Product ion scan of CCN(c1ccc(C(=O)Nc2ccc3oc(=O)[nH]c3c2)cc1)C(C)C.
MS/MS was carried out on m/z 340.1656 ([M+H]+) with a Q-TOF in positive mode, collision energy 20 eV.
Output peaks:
STRONG (> 30 %): 298.120 [C16H16N3O3+] 340.166 [C19H22N3O3+]. MEDIUM (5–30 %): 122.097 [C8H12N+] 148.076 [C9H10NO+]. WEAK (≤ 5 %): 164.144 [C11H18N+].
Collision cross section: 194.3
